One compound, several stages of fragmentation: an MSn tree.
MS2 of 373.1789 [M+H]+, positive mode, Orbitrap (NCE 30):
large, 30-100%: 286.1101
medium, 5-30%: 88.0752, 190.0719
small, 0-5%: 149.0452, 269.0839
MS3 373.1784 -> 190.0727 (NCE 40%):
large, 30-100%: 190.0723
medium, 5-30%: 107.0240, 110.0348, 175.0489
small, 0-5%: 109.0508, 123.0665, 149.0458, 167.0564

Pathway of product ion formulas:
C18H22FN6O2+ -(C10H14FNO)-> C8H8N5O+
Formula: C18H21FN6O2
Smiles: Cn1ncc2c(=O)[nH]c(NCC(c3ccc(F)cc3)N3CCOCC3)nc21
